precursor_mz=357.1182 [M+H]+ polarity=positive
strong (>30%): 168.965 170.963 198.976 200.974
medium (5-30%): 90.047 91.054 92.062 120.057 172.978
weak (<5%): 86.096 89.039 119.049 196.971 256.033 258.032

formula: C16H25BrN2O2
smiles: COc1ccc(Br)cc1CN(C)C(C)C(=O)NCC(C)C
instrument: Bruker timsTOF Pro 2
collision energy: 40 eV
ccs: 179.2
